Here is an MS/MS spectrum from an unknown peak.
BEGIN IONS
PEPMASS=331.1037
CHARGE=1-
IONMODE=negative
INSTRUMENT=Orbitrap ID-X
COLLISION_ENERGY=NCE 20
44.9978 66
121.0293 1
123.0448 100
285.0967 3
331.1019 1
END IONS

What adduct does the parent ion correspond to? [M+HCOO]-. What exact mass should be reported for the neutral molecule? 286.1053. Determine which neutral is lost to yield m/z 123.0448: C7H12O7. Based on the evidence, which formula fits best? C13H18O7. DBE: 5. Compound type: Organooxygen compounds / Carbohydrates and carbohydrate conjugates. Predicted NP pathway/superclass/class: Shikimates and Phenylpropanoids; Phenolic acids (C6-C1). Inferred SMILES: OCc1ccccc1OC1OC(CO)C(O)C(O)C1O. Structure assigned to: salicin.
